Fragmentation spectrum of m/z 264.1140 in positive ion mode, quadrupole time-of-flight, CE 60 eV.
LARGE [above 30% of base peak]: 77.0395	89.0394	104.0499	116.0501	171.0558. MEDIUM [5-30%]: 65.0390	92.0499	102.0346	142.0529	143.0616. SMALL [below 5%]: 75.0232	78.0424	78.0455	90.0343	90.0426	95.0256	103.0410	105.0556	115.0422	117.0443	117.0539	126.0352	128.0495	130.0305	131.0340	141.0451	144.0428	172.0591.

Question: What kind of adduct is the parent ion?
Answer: [M+H]+
Question: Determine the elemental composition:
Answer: C16H13N3O
Question: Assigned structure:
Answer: O=C(Nc1ccccc1)c1cn(-c2ccccc2)cn1
